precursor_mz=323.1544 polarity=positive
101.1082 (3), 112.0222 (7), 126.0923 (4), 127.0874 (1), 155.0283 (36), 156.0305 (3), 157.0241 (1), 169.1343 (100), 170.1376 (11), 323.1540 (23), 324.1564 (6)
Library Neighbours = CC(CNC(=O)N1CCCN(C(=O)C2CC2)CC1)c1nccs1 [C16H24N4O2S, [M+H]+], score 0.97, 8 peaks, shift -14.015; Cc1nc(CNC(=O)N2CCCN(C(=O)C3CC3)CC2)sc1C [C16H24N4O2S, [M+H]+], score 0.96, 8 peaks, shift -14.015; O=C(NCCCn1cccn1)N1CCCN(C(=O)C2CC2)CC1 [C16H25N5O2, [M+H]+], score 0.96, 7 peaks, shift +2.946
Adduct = [M+H]+
Candidate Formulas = C15H22N4O2S (+2.4 ppm), C14H27ClN2O2S (-3.3 ppm), C16H23N2O3P (+7.7 ppm), C13H21F3N4S (+10.0 ppm); 39 CHNOPSFCl formulas within 10 ppm
Formula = C15H22N4O2S
Fragments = 169.1343 C9H17N2O+, 155.0283 C6H7N2OS+, 126.0923 C7H12NO+, 112.0222 C5H6NS+
Groups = amide, urea, thiazole
Smiles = Cc1cnc(CNC(=O)N2CCCN(C(=O)C3CC3)CC2)s1
Instrument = Bruker timsTOF Pro 2
Collision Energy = 20 eV
Ccs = 168.3
